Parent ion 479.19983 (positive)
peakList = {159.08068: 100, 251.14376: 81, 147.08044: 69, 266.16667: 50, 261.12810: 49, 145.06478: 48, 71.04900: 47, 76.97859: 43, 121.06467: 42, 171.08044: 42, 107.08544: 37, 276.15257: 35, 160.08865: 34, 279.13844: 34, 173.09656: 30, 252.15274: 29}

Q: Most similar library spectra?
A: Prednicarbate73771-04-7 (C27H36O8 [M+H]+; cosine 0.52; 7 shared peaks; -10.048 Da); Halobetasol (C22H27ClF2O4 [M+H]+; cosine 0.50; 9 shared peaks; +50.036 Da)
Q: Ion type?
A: [M+H]+
Q: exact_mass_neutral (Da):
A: 478.1922
Q: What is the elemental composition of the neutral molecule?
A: C26H32ClFO5
Q: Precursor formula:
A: C26H33ClFO5+
Q: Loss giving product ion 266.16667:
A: C7H11ClFO4
Q: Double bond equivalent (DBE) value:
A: 10
Q: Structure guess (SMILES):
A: CCCC(=O)OC1(C(=O)CCl)C(C)CC2C3CCC4=CC(=O)C=CC4(C)C3(F)C(=O)CC21C
Q: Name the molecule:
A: clobetasone butyrate
Q: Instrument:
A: Orbitrap ID-X
Q: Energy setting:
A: NCE 60%
